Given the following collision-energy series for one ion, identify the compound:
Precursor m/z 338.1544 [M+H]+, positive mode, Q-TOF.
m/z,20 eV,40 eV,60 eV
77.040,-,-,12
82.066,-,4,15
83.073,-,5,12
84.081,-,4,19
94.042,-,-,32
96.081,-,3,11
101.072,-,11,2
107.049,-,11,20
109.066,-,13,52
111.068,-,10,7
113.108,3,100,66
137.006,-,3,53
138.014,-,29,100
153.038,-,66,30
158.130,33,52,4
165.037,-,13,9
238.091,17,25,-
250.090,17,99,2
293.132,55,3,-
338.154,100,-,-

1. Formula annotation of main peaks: 293.132 C15H21N2O2S+; 250.090 C13H16NO2S+; 238.091 C12H16NO2S+; 165.037 C9H9OS+; 158.130 C7H16N3O+; 153.038 C8H9OS+; 137.006 C7H5OS+; 113.108 C6H13N2+
2. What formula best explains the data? C16H23N3O3S
3. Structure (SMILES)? COc1cccc(SCC(=O)N2CCCN(CC(N)=O)CC2)c1
